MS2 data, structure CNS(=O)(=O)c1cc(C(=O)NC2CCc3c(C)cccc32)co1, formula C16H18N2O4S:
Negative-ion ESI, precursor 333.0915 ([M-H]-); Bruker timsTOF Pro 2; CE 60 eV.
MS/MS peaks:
166.0654,3 [C12H8N-]
160.0076,4 [C5H6NO3S-]
144.0794,6
143.0858,2
129.0728,8
129.0703,33 [C10H9-]
93.9969,100 [CH4NO2S-]
80.9648,15
68.9983,28
67.0195,50 [C4H3O-]
64.9706,70 [HO2S-]
63.9628,91 [O2S-]
CCS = 191.3
